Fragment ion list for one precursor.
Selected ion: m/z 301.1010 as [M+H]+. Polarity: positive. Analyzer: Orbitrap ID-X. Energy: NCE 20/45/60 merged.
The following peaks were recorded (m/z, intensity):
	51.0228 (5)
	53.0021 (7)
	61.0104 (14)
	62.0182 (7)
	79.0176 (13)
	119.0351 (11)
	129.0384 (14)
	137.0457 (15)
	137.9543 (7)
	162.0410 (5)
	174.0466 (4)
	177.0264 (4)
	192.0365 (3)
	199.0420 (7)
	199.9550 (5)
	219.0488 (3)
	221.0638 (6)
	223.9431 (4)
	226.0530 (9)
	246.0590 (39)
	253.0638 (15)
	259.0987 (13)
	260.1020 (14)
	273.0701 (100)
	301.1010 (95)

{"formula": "C14H10F2N6", "smiles": "c1(F)cc(F)cc(Nc2nc(C#N)nc3c2ncn3CC)c1", "name": "Cruzain-IN-1"}
